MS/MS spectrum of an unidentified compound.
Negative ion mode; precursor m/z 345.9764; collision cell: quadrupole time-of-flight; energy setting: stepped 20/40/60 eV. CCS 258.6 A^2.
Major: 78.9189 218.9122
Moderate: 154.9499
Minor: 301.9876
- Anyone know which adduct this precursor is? [M-H]-
- Predicted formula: C12H14BrNO4S
- What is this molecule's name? 4-bromo-2-[methyl(2-methylprop-2-en-1-yl)sulfamoyl]benzoic acid
- Structure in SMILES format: OC(=O)c1ccc(Br)cc1S(=O)(=O)N(C)CC(=C)C
